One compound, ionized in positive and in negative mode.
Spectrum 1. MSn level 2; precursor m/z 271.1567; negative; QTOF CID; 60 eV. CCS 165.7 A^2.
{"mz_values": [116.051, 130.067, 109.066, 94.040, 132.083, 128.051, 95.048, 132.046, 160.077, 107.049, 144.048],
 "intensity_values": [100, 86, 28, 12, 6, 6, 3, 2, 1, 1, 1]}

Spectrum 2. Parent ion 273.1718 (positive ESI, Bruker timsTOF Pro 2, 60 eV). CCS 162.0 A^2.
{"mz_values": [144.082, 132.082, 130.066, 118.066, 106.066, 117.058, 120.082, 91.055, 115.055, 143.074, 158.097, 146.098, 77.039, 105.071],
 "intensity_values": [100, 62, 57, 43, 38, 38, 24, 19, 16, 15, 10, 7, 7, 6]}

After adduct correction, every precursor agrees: 272.1640 from 271.1567 as [M-H]-; 272.1645 from 273.1718 as [M+H]+.
Assigned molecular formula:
C15H20N4O
Assign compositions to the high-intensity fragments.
from the [M-H]- precursor, 132.083 C9H10N-; 130.067 C9H8N-; 128.051 C9H6N-; 116.051 C8H6N-; 94.040 C4H4N3-
State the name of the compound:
{1-[(5-ethyl-1H-1,2,4-triazol-3-yl)methyl]-1,2,3,4-tetrahydroquinolin-3-yl}methanol
Q: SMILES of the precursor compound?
CCc1nc(CN2CC(CO)Cc3ccccc32)n[nH]1
